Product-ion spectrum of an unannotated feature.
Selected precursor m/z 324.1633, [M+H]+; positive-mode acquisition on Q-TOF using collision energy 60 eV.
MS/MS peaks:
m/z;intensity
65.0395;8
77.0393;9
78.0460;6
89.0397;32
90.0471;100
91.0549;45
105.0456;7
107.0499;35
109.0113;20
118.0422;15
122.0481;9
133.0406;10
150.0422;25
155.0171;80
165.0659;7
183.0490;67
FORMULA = C17H25NO3S
SMILES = CCS(=O)(=O)c1cccc(CC(=O)N2CC(C)(C)C2(C)C)c1
